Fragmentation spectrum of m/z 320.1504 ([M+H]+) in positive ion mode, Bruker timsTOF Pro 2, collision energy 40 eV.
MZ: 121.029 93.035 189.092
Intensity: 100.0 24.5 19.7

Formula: C17H21NO5
Fragments: 189.092 C12H13O2+, 121.029 C7H5O2+, 93.035 C6H5O+
Smiles: c1cc(OC2CCCC2)cc(C(=O)N2CCOCC2C(=O)O)c1
